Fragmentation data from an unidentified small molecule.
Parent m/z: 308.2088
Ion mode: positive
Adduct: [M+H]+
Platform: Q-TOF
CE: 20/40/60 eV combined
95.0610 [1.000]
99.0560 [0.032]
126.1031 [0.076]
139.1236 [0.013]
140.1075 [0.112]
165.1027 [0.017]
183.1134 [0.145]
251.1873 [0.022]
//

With [M+H]+ as the ion type, we get M = 308.2088 - 1.0073 = 307.2015.
10 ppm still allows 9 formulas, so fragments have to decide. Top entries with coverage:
C12H26FN5O3 -1.4 ppm, 89%
C15H25N5O2 +2.3 ppm, 100%
C10H26ClN9 +5.1 ppm, 27%
C10H23F2N9 -9.5 ppm, 86%
We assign C15H25N5O2, which fits the MS/MS peaks best (+2.3 ppm; RDBE = 6).
The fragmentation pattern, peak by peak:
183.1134 C9H15N2O2+, loss of C6H11N3
140.1075 C8H14NO+, loss of C7H12N4O
126.1031 C6H12N3+, loss of C9H14N2O2
99.0560 C4H7N2O+, loss of C11H19N3O
95.0610 C5H7N2+, loss of C10H19N3O2
Here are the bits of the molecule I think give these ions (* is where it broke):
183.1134 *C(=O)NCCN1CCCCCC1=O
140.1075 *CCN1CCCCCC1=O
126.1031 *N(C)Cc1cnn(C)c1
95.0610 *Cc1cnn(C)c1
Verdict: CN(Cc1cnn(C)c1)C(=O)NCCN1CCCCCC1=O (formula C15H25N5O2).
